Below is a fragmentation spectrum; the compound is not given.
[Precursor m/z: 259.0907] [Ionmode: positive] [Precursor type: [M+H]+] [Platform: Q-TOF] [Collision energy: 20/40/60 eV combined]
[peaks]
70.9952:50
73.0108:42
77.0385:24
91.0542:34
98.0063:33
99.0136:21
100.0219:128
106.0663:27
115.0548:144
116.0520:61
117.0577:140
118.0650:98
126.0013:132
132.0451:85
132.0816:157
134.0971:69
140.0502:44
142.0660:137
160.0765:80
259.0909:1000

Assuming [M+H]+, what neutral mass results? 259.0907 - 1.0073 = 258.0834 Da.
Candidates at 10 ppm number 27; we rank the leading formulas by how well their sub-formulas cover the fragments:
C14H14N2OS +2.9 ppm, 86%
C11H15FN2O2S -1.6 ppm, 76%
C6H16ClFN6S +1.8 ppm, 52%
C7H11FN8S +8.8 ppm, 51%
Fragment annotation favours C14H14N2OS, with a +2.9 ppm error and RDBE of 9.
Candidate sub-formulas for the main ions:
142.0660 C10H8N+, loss of C4H7NOS
132.0816 C9H10N+, loss of C5H5NOS
126.0013 C5H4NOS+, loss of C9H11N
117.0577 C8H7N+, loss of C6H8NOS
115.0548 C9H7+, loss of C5H8N2OS
Structure: Cc1ncsc1C(=O)N1c2ccccc2CC1C (C14H14N2OS).
